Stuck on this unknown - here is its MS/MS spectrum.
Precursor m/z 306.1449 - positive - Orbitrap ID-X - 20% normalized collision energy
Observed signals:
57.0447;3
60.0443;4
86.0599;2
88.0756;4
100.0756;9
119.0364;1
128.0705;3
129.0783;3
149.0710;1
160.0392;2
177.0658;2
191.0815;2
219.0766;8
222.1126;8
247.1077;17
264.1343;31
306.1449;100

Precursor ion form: [M+H]+
What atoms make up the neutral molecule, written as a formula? C15H19N3O4
Compound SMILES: C1CN(C(=O)COc2ccc(C=NNC(C)=O)cc2)CCO1
